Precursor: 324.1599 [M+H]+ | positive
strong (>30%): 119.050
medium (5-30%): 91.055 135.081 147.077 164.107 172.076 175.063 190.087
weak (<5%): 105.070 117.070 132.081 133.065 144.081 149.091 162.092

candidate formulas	C13H21N7OS (-0.6 ppm), C11H23FN5O3P (+1.1 ppm), C20H21NO3 (+1.5 ppm); 33 CHNOPSFCl formulas within 10 ppm
formula	C20H21NO3
precursor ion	C20H22NO3+
smiles	COc1ccc2c(c1)CCN(C(=O)CC1OCc3ccccc31)C2
instrument	Bruker timsTOF Pro 2
collision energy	40 eV
ccs	178.4
